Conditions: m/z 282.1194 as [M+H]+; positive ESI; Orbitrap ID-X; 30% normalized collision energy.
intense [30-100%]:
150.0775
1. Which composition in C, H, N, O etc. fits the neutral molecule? C11H15N5O4
2. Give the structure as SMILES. c12ncn(C)c(=N)c1ncn2C1OC(CO)C(O)C1O
3. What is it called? 1-Methyladenosine
4. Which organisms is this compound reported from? Phaseolus vulgaris, Homo sapiens
